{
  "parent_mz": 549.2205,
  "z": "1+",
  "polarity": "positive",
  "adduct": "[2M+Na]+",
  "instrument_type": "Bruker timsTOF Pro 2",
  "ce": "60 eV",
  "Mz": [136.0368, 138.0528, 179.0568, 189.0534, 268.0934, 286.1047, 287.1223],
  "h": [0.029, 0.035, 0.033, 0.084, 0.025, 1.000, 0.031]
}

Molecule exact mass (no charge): 263.1158. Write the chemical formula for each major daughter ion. 286.1047 C14H17NNaO4+, 138.0528 C5H9NNaO2+. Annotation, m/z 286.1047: C14H17NNaO4+. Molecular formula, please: C14H17NO4. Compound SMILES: Cc1ccc(OCC(=O)N2CCCC2C(=O)O)cc1. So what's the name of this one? (2R)-1-[2-(4-methylphenoxy)acetyl]pyrrolidine-2-carboxylic acid.
